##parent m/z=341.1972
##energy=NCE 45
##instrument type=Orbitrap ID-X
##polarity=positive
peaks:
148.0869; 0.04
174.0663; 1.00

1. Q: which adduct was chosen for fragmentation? [M+H]+
2. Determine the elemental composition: C19H24N4O2
3. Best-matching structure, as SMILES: Cc1cc(NC(=O)NC2C3CCOC3C23CCCC3)cn2ccnc12
